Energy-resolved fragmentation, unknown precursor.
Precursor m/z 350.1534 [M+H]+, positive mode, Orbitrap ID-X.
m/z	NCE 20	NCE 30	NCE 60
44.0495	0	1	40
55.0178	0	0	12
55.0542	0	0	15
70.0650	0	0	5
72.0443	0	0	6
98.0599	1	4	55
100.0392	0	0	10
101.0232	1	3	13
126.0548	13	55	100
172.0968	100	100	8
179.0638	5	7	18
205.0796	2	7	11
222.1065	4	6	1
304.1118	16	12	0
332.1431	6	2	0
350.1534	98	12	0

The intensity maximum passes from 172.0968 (C8H14NO3+) at low energy to 126.0548 (C6H8NO2+) at high energy.
1. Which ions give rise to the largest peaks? 304.1118 C15H18N3O2S+, 205.0796 C11H13N2S+, 179.0638 C9H11N2S+, 172.0968 C8H14NO3+, 126.0548 C6H8NO2+, 101.0232 C4H5O3+, 98.0599 C5H8NO+, 55.0542 C4H7+
2. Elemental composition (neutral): C17H23N3O3S
3. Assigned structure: CCOC(=O)CCC(=O)NCCn1nc(C)c(-c2ccsc2)c1C
